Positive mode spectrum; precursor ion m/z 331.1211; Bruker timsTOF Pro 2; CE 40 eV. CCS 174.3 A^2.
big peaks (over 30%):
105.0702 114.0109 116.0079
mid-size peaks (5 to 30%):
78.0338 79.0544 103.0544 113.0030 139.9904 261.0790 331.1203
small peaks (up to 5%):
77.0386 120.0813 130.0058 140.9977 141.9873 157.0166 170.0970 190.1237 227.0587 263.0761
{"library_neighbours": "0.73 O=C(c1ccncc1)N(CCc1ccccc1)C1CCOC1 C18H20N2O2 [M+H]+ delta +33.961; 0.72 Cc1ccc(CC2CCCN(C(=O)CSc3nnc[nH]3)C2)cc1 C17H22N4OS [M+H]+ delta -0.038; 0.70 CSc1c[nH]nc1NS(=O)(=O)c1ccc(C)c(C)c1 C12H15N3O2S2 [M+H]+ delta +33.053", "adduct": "[M+H]+", "candidate_formulas": "C18H19ClN2O2 (+1.0 ppm), C9H15FN10OS (+1.0 ppm), C11H18N6O4S (+8.5 ppm); 65 CHNOPSFCl formulas within 10 ppm", "formula": "C18H19ClN2O2", "fragments": "139.9904 C6H3ClNO+; 114.0109 C5H5ClN+; 105.0702 C8H9+; 103.0544 C8H7+; 79.0544 C6H7+", "diagnostic_ions": "77.0386 = phenyl", "smiles": "O=C(c1ccncc1Cl)N(CCc1ccccc1)C1CCOC1"}
